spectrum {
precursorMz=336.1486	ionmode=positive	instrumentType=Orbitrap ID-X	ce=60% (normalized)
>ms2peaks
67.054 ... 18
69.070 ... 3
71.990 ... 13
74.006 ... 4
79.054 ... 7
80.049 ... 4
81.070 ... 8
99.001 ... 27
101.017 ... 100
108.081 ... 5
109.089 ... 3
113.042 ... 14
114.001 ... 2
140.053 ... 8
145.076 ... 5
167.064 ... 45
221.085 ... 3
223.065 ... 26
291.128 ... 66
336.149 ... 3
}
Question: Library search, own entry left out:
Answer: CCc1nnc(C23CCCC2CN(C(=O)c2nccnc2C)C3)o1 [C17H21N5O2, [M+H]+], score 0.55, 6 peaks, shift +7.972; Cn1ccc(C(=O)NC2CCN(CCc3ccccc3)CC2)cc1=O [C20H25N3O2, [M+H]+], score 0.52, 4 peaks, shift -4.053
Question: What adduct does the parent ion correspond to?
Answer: [M+H]+
Question: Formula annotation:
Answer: C15H21N5O2S
Question: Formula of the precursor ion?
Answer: C15H22N5O2S+
Question: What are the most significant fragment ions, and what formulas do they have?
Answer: 291.128 C14H19N4OS+, 223.065 C9H11N4OS+, 221.085 C10H13N4S+, 80.049 C5H6N+, 67.054 C5H7+
Question: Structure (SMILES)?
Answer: NC(=O)C1(O)CCN(c2nn3cc(C4CCCC4)nc3s2)CC1
